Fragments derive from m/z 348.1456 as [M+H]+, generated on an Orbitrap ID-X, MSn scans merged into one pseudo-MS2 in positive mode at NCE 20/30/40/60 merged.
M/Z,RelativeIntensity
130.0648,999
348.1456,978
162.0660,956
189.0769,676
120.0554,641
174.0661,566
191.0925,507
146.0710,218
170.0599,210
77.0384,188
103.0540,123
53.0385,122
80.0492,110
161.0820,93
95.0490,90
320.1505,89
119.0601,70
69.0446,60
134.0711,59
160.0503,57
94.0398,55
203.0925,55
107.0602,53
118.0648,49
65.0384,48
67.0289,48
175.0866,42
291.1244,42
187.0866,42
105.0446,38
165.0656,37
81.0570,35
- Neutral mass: 347.1382
- Which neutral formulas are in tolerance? C19H17N5O2 (+0.3 ppm), C11H19ClFN9O (-0.5 ppm), C19H25NOS2 (+1.6 ppm), C8H20ClF2N9O2 (-3.8 ppm); 33 CHNOPSFCl formulas within 5 ppm
- Neutral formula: C19H17N5O2
- Formula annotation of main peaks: 189.0769 C9H9N4O+, 174.0661 C9H8N3O+, 162.0660 C8H8N3O+, 130.0648 C9H8N+, 120.0554 C6H6N3+
- Key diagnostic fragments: 130.0648 = indolylmethyl (quinolinium), 77.0384 = phenyl
- Proposed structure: O=C(Cc1c[nH]c2ccccc12)N1CCc2nc3cc[nH]n3c(=O)c2C1
- Title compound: 7-[2-(1H-indol-3-yl)acetyl]-5,6,7,8-tetrahydropyrazolo[1,5-a]pyrido[4,3-d]pyrimidin-9(1H)-one
